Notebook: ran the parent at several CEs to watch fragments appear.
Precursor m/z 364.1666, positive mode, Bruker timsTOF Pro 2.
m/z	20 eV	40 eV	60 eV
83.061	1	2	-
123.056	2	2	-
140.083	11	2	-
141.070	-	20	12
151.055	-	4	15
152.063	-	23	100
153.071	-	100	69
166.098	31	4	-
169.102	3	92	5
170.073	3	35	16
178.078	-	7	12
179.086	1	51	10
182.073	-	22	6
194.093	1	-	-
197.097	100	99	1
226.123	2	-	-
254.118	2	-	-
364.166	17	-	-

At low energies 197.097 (C14H13O+) dominates the spectrum; 152.063 (C12H8+) does so at high energies.
1. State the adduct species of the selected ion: [M+H]+
2. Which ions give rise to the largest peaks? 197.097 C14H13O+, 179.086 C14H11+, 178.078 C14H10+, 169.102 C13H13+, 166.098 C8H12N3O+, 153.071 C12H9+, 152.063 C12H8+, 151.055 C12H7+
3. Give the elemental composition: C21H21N3O3
4. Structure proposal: O(c1ccc(-c2ccccc2)cc1)C(C)C(=O)NCc1nc(C2CC2)no1
